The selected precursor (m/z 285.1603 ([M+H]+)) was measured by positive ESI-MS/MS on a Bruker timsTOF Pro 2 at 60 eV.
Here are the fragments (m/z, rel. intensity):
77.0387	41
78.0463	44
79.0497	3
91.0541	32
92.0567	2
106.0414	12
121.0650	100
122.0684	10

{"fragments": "121.0650 C8H9O+, 78.0463 C6H6+, 77.0387 C6H5+", "diagnostic_ions": "121.0650 = methoxybenzyl; 91.0541 = benzyl/tropylium; 77.0387 = phenyl", "formula": "C17H20N2O2", "name": "2-{[(4-methoxyphenyl)methyl](methyl)amino}-2-phenylacetamide", "smiles": "C(C(N)=O)(c1ccccc1)N(C)Cc1ccc(OC)cc1"}
